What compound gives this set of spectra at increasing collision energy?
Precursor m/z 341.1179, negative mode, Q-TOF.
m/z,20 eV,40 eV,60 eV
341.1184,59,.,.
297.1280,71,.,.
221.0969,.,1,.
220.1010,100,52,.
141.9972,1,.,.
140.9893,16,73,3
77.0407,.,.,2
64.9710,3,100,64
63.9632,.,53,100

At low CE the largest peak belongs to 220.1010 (C9H18NO3S-); by high CE, 63.9632 (O2S-) is largest.
{"adduct": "[M-H]-", "formula": "C15H22N2O5S", "smiles": "CCCC1(COC)CCCN1S(=O)(=O)c1ccc(C(=O)O)nc1", "name": "5-{[2-(methoxymethyl)-2-propylpyrrolidin-1-yl]sulfonyl}pyridine-2-carboxylic acid"}
